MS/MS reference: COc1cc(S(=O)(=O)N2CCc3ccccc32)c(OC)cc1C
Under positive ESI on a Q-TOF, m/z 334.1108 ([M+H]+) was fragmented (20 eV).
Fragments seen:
strong (>30%): 119.0733 [C8H9N+] 118.0654 [C8H8N+] 182.0276 [C8H8NO2S+]
medium (5-30%): 134.0605 334.1114 [C17H20NO4S+] 152.0840 [C9H12O2+]
weak (<5%): 184.0245
CCS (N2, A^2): 176.2
